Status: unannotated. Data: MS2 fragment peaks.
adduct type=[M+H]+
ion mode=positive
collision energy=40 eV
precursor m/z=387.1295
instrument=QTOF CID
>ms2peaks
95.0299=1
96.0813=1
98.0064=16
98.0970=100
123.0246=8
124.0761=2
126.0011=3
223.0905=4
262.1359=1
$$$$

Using [M+H]+, the arithmetic 387.1295 - 1.0073 gives 386.1222 Da for M.
142 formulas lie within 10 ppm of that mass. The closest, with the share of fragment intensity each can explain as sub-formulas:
C13H25Cl2FN6S -0.1 ppm, 100%
C16H20F2N4O3S -0.5 ppm, 100%
C12H19FN10S2 +0.7 ppm, 100%
C13H18F4N4O5 +2.3 ppm, 100%
C19H19FN4O2S +2.5 ppm, 100%
Fragments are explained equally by C19H19FN4O2S and C12H19FN10S2; identified formula C19H19FN4O2S (+2.5 ppm, RDBE 12).
Fragment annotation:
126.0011 C5H4NOS+, loss of C14H16FN3O
98.0970 C6H12N+, loss of C13H8FN3O2S
98.0064 C4H4NS+, loss of C15H16FN3O2
For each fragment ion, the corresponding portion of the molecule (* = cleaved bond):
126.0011 *C(=O)Cc1cscn1
98.0970 *C1CCCCCN1*
98.0064 *Cc1cscn1
On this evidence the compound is 1-{2-[5-(4-fluorophenyl)-1,2,4-oxadiazol-3-yl]azepan-1-yl}-2-(1,3-thiazol-4-yl)ethan-1-one (C19H19FN4O2S), SMILES O=C(Cc1cscn1)N1CCCCCC1c1noc(-c2ccc(F)cc2)n1.
Alternative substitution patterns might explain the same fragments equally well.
